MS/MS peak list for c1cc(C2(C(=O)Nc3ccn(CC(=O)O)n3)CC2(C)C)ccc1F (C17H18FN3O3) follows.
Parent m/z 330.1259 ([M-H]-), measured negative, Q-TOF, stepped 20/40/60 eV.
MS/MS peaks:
# over 30%
206.0986 [C12H13FNO-] / 330.1272 [C17H17FN3O3-]
# 5 to 30%
108.0208 [C4H2N3O-] / 266.1304 [C16H16N3O-] / 286.1368 [C16H17FN3O-]
Collision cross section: 174.6
